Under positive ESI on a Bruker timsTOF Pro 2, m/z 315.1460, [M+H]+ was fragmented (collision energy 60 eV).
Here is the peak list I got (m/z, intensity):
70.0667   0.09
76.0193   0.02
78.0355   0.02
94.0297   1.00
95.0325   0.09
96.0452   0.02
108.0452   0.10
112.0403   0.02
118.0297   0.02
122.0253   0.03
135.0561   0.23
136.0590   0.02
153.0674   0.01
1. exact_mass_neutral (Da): 314.1379
2. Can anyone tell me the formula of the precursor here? C16H19N4O3+
3. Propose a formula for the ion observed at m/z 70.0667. C4H8N+
4. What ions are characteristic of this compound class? 70.0667 = pyrrolinium (proline/pyrrolidine immonium)
5. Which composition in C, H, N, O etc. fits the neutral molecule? C16H18N4O3
6. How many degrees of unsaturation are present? 10
7. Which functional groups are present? amide, pyridine, pyrrolidine
8. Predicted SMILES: CNC(=O)c1cc(OC2CCN(C(=O)c3ccc[nH]3)C2)ccn1
9. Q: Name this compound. N-methyl-4-{[1-(1H-pyrrole-2-carbonyl)pyrrolidin-3-yl]oxy}pyridine-2-carboxamide
